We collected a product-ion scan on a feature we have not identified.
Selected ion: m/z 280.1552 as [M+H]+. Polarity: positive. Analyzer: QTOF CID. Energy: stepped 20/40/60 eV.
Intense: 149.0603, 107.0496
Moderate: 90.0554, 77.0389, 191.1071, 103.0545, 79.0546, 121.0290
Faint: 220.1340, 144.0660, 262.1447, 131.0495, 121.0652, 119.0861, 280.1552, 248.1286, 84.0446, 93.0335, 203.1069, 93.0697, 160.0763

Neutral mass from [M+H]+: 280.1552 - 1.0073 = 279.1479 Da.
Candidate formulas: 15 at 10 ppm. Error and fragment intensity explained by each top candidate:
C15H21NO4 +3.1 ppm, 99%
C13H18FN5O -5.8 ppm, 36%
C8H18FN7O3 +8.6 ppm, 66%
The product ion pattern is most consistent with C15H21NO4 (mass error +3.1 ppm, RDBE 6).
Annotated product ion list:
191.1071 C12H15O2+, loss of C3H7NO2
149.0603 C9H9O2+, loss of C6H13NO2
107.0496 C7H7O+, loss of C8H15NO3
90.0554 C3H8NO2+, loss of C12H14O2
77.0389 C6H5+, loss of C9H17NO4; phenyl
Structural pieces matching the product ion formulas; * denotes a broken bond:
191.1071 *C(=O)CCOc1ccc(C(C)C)cc1
149.0603 *C(=O)CCOc1ccc(*)cc1
107.0496 *COc1ccc(*)cc1
90.0554 *NCC(=O)OC
The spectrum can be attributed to methyl 2-{3-[4-(propan-2-yl)phenoxy]propanamido}acetate, C15H21NO4, COC(=O)CNC(=O)CCOc1ccc(C(C)C)cc1.
